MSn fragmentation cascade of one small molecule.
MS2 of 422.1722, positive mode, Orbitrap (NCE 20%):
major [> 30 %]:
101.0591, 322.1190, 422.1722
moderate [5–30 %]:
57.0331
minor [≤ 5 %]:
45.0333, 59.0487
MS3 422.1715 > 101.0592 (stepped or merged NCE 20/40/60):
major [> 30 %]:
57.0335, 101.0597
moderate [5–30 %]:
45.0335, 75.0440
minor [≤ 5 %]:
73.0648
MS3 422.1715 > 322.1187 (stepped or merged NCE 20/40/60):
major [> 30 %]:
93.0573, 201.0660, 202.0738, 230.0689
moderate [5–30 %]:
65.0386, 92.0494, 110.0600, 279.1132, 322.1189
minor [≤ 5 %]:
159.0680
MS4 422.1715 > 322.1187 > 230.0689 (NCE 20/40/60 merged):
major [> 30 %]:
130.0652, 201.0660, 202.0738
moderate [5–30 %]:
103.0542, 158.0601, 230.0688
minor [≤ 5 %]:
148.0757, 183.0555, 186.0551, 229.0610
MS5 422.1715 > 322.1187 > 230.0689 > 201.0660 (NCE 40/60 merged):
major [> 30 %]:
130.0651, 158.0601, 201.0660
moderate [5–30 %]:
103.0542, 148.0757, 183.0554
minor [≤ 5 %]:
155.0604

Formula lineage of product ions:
C23H24N3O5+ -(C18H15N3O3)-> C5H9O2+
C23H24N3O5+ -(C5H8O2)-> C18H16N3O3+ -(C6H6N)-> C12H10N2O3+ -(CHO)-> C11H9N2O2+
Precursor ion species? [M+H]+
What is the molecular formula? C23H23N3O5
What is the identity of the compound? GPR84 antagonist 8
Which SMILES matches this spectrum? O=c1nc(OCC2COCCO2)cc2n1CCc1cc(OCc3ccccn3)ccc1-2
